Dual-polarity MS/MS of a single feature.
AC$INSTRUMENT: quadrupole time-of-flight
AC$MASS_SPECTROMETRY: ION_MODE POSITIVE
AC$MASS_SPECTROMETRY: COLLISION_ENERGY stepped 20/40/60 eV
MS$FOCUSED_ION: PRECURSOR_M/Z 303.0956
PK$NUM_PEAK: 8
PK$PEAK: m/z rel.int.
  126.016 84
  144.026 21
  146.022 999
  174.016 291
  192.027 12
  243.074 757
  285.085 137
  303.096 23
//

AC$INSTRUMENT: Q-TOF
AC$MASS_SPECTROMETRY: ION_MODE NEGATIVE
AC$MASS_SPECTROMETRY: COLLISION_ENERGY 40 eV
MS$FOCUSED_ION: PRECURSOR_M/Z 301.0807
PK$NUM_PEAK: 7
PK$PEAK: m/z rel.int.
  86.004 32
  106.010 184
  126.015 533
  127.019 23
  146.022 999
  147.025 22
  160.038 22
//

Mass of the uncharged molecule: 302.0883 from 303.0956 as [M+H]+, 302.0880 from 301.0807 as [M-H]-.
formula: C13H13F3N2O3
fragments: from the [M-H]- precursor, 146.022 C6H3F3N-, 126.015 C6H2F2N-, 106.010 C6HFN-, 86.004 C6N-
smiles: O=C(O)CC1CCCN1C(=O)c1ncccc1C(F)(F)F
